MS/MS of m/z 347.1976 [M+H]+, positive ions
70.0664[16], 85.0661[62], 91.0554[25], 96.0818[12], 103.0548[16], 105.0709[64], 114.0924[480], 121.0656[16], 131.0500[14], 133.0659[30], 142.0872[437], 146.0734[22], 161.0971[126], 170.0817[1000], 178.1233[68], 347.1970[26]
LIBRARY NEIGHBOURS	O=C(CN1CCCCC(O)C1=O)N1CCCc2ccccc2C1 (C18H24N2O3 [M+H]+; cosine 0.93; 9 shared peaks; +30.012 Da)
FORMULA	C19H26N2O4
SMILES	COc1ccccc1C1(CNC(=O)CN2CCCCC(O)C2=O)CC1
INSTRUMENT	Bruker timsTOF Pro 2
COLLISION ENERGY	stepped 20/40/60 eV
CCS	183.6
